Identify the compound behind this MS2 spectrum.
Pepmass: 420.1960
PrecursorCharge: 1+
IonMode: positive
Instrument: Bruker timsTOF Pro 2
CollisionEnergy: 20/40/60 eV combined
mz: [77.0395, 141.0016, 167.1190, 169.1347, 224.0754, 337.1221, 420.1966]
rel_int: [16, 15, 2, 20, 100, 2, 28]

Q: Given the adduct [M+H]+, what is the neutral mass? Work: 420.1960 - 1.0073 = 419.1887 Da.
Formula: C21H29N3O4S, +2.0 ppm, RDBE 9 (one of 119 candidates at 10 ppm).
Explained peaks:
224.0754 C11H14NO2S+, loss of C10H16N2O2
169.1347 C9H17N2O+, loss of C12H13NO3S
141.0016 C6H5O2S+, loss of C15H25N3O2
77.0395 C6H5+, loss of C15H25N3O4S; phenyl
Each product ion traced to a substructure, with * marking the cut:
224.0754 *C1CCCCN1S(=O)(=O)c1ccccc1
169.1347 *N1CCC2(CC1)CCN(C)C2=O
141.0016 *S(=O)(=O)c1ccccc1
77.0395 *c1ccccc1
Annotation: CN1CCC2(CCN(C(=O)C3CCCCN3S(=O)(=O)c3ccccc3)CC2)C1=O, C21H29N3O4S
